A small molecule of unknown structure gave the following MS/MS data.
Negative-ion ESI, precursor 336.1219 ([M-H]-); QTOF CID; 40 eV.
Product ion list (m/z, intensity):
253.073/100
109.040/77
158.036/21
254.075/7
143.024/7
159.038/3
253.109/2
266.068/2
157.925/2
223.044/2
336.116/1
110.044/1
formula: C16H15N7O2
smiles: Cn1nc(C(=O)Nc2cccc(-c3nnnn3C3CC3)c2)ccc1=O
